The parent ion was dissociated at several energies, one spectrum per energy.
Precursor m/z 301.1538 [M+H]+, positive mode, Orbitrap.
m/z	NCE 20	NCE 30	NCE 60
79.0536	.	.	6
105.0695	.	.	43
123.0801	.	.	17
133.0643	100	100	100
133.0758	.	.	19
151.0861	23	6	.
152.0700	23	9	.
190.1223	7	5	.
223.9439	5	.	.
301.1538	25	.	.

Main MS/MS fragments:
152.0700 C8H10NO2+, 151.0861 C8H11N2O+, 133.0643 C9H9O+, 105.0695 C8H9+
Composition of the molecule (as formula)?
C17H20N2O3
Q: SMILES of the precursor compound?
Cc1ccc(C(=O)NCCCNC(=O)c2ccco2)cc1C
Compound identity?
N-{3-[(3,4-dimethylbenzoyl)amino]propyl}-2-furamide
